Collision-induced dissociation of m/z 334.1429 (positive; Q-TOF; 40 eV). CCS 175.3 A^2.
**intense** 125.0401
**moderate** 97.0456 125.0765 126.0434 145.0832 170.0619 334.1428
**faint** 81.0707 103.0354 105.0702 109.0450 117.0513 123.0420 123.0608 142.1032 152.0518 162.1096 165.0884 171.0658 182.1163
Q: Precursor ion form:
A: [M+H]+
Q: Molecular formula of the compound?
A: C16H19F4NO2
Q: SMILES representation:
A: O=C(Cc1ccc(O)c(F)c1)NCC1CCCC(C(F)(F)F)C1
